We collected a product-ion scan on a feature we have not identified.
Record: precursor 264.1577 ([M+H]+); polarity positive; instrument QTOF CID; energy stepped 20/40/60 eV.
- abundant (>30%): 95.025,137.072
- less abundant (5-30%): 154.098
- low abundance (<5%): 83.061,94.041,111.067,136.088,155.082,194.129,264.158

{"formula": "C11H17N7O", "rdbe": "7", "groups": "amide; pyrazole", "smiles": "CC(C)n1ccc(C(=O)NC(C)(C)c2nnn[nH]2)n1"}
